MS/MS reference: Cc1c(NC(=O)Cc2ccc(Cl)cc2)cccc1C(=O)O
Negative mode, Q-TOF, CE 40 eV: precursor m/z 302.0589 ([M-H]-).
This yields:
125.0161 (100)(C7H6Cl-) 132.0476 (3)(C8H6NO-) 150.9959 (29)(C8H4ClO-) 168.0212 (12)(C8H7ClNO-) 258.0685 (3)(C15H13ClNO-)
Collision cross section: 180.6
